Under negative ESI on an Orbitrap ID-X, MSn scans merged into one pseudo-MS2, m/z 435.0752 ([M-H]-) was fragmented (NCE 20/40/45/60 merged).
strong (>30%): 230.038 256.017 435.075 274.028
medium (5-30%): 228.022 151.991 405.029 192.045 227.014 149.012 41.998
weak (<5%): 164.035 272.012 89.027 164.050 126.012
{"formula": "C23H17ClN2O5", "smiles": "COc1ccc(OC)c(NC(=O)c2ccc3c(c2)C(=O)N(c2ccc(Cl)cc2)C3=O)c1", "name": "2-(4-chlorophenyl)-N-(2,5-dimethoxyphenyl)-1,3-dioxo-2,3-dihydro-1H-isoindole-5-carboxamide"}
